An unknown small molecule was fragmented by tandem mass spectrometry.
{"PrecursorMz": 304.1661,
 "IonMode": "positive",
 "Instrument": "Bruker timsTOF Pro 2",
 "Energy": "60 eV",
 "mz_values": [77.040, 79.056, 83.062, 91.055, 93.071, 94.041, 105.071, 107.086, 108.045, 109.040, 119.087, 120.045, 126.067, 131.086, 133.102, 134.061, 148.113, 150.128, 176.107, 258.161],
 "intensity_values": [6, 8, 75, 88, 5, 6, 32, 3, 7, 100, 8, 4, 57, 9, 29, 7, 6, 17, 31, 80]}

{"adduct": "[M+H]+", "neutral_mass": "303.1583", "precursor_ion": "C16H22N3O3+", "fragments": "258.161 C15H20N3O+; 126.067 C5H8N3O+; 109.040 C5H5N2O+; 105.071 C8H9+; 83.062 C4H7N2+", "neutral_losses": "CH2O2 (formic acid (or H2O + CO)) to 258.161", "formula": "C16H21N3O3", "rdbe": "8", "groups": "carboxylic acid; amide; pyrazole", "smiles": "Cn1nccc1C(=O)NC1(C(=O)O)C2CC3CC(C2)CC1C3"}
